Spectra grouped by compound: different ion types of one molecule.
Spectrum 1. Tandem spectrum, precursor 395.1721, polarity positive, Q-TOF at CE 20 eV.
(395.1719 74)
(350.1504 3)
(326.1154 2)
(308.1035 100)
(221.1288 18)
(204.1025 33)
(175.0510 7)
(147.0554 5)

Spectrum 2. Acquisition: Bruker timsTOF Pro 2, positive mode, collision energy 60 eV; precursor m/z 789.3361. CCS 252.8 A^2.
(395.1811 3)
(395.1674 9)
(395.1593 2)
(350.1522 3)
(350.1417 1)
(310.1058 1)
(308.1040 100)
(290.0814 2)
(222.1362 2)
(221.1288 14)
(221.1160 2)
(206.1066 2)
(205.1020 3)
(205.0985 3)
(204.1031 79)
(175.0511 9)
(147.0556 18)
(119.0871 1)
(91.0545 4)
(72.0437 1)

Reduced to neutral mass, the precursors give 394.1648 from 395.1721 as [M+H]+; 394.1644 from 789.3361 as [2M+H]+.
Write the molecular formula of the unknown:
C21H22N4O4
Peak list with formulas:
from the [M+H]+ precursor, 308.1035 C17H14N3O3+; 221.1288 C12H17N2O2+; 204.1025 C12H14NO2+; 175.0510 C9H7N2O2+; 147.0554 C8H7N2O+
SMILES:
O=C(Cn1c(=O)[nH]c2ccccc21)NCc1ccc(C(=O)N2CCOCC2)cc1
